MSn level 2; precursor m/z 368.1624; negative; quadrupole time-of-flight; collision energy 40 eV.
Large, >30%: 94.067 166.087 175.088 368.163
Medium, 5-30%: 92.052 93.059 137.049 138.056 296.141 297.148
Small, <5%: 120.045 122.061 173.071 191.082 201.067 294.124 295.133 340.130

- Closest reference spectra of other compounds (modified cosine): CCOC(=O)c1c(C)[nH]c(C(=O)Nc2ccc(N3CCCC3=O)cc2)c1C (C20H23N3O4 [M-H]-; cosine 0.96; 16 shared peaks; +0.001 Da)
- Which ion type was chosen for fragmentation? [M-H]-
- Which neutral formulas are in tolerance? C20H23N3O4 (+2.2 ppm), C16H27F3NO3P (+4.4 ppm), C15H21F2N7O2 (-7.6 ppm), C17H24F5NO2 (-8.2 ppm); 64 CHNOPSFCl formulas within 10 ppm
- Neutral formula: C20H23N3O4
- Fragmentation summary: 175.088 C10H11N2O-; 166.087 C9H12NO2-; 94.067 C6H8N-
- Which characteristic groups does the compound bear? ester, amide, lactam, benzene ring
- In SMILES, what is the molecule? CCOC(=O)c1c(C)[nH]c(C(=O)Nc2cccc(N3CCCC3=O)c2)c1C
